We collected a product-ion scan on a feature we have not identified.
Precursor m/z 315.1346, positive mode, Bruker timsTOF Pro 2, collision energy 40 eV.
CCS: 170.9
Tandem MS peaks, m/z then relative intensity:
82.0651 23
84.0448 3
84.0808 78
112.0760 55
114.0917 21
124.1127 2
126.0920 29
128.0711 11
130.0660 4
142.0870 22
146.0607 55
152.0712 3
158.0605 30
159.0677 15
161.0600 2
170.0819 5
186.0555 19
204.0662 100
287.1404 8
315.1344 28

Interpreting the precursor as [M+H]+ gives M = 315.1346 - 1.0073, i.e. 314.1273 Da.
Formula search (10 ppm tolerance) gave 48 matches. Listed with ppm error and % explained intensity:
C10H18N8O2S -0.1 ppm, 96%
C17H18N2O4 +2.1 ppm, 97%
C11H19N6O3P +5.4 ppm, 96%
C10H15FN8O3 +7.0 ppm, 98%
Fragment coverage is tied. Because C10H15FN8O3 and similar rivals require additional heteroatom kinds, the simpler C17H18N2O4 is chosen (+2.1 ppm; RDBE 10).
Which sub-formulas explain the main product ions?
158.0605 C10H8NO+, loss of C7H11NO3
146.0607 C9H8NO+, loss of C8H11NO3
142.0870 C7H12NO2+, loss of C10H7NO2
126.0920 C7H12NO+, loss of C10H7NO3
112.0760 C6H10NO+, loss of C11H9NO3
84.0808 C5H10N+, loss of C12H9NO4; tetrahydropyridinium (piperidine type)
82.0651 C5H8N+, loss of C12H11NO4
Give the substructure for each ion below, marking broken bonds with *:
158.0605 *Cn1ccc(=O)c2ccccc21
146.0607 *n1ccc(=O)c2ccccc21
142.0870 *C(=O)C1CCCCN1C(*)=O
126.0920 *CC(=O)N1CCCCC1*
Conclusion: (2R)-1-[2-(4-oxo-1,4-dihydroquinolin-1-yl)acetyl]piperidine-2-carboxylic acid, C17H18N2O4, O=C(O)C1CCCCN1C(=O)Cn1ccc(=O)c2ccccc21.
